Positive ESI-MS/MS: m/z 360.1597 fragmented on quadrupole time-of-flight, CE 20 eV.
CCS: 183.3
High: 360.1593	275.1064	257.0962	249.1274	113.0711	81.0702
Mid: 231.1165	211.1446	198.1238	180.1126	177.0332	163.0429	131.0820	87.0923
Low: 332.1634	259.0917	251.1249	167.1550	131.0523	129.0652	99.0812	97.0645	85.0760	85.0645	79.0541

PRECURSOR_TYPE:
[M+H]+
Deduce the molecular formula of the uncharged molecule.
C15H25N3O5S
SMILES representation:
O=C(NC1CC1)C(=O)N1CCN(S(=O)(=O)CC2CCCCO2)CC1
